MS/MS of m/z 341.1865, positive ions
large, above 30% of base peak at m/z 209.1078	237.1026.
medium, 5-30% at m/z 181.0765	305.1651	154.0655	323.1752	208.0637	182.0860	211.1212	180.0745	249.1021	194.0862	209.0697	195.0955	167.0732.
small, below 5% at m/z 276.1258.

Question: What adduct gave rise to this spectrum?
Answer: [M+H]+
Question: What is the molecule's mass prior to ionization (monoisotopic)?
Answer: 340.1787
Question: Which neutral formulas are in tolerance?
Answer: C12H26ClFN6O2 (+0.7 ppm), C20H24N2O3 (+1.6 ppm), C15H25ClN6O (+4.1 ppm), C13H29FN4OS2 (+7.5 ppm), C15H30F2N2S2 (-7.7 ppm); 42 CHNOPSFCl formulas within 10 ppm
Question: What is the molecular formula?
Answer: C20H24N2O3
Question: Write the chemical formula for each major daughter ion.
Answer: 323.1752 C20H23N2O2+; 305.1651 C20H21N2O+; 249.1021 C16H13N2O+; 237.1026 C15H13N2O+; 211.1212 C14H15N2+; 209.1078 C14H13N2+; 208.0637 C13H8N2O+; 181.0765 C12H9N2+
Question: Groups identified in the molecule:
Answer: amide; alcohol; benzene ring; indole
Question: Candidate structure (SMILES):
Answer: CCn1c2ccccc2c2cc(NC(=O)C(O)C(C)(O)CC)ccc21
Question: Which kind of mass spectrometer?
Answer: Bruker timsTOF Pro 2
Question: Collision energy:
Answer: stepped 20/40/60 eV
Question: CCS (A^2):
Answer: 189.6
